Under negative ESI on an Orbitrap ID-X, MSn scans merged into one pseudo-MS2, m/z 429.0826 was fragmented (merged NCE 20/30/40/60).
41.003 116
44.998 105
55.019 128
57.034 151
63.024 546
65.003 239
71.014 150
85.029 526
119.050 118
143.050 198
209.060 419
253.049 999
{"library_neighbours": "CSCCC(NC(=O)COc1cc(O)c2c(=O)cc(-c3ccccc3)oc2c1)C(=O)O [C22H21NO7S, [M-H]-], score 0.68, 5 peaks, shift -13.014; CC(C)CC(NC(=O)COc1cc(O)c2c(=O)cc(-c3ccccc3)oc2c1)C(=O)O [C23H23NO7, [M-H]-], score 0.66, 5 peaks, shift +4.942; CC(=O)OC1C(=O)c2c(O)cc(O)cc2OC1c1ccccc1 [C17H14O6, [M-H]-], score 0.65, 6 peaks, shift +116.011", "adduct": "[M-H]-", "formula": "C21H18O10", "fragments": "253.049 C15H9O4-; 209.060 C14H9O2-; 119.050 C8H7O-; 85.029 C4H5O2-; 71.014 C3H3O2-; 65.003 C4HO-; 57.034 C3H5O-; 55.019 C3H3O-", "rdbe": "13", "np_class": "Shikimates and Phenylpropanoids / Flavonoids", "smiles": "O=C(O)C1OC(Oc2cc(O)c3c(=O)cc(-c4ccccc4)oc3c2)C(O)C(O)C1O", "name": "Chrysin 7-glucuronide", "main_family": "Lamiaceae"}
